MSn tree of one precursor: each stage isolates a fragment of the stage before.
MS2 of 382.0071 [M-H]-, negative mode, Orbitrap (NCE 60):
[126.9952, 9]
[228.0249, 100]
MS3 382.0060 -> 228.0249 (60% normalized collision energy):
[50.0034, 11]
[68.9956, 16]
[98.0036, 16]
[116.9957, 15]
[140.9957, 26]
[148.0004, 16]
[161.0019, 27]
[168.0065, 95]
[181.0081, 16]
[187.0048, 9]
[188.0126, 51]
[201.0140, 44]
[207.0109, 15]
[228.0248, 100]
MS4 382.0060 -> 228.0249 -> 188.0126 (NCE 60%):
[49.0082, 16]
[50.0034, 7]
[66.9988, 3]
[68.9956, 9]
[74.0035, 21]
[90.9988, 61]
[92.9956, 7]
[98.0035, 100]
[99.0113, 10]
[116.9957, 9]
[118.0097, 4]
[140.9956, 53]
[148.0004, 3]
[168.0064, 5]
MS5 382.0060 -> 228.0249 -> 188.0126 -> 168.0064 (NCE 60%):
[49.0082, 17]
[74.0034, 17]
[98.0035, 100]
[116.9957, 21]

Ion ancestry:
C15H7ClF6NO2- -(C7H3ClO2)-> C8H4F6N- -(F2H2)-> C8H2F4N- -(FH)-> C8HF3N-
- Formula: C15H8ClF6NO2
- Which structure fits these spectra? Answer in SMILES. O=C(Nc1cc(C(F)(F)F)cc(C(F)(F)F)c1)c1cc(Cl)ccc1O
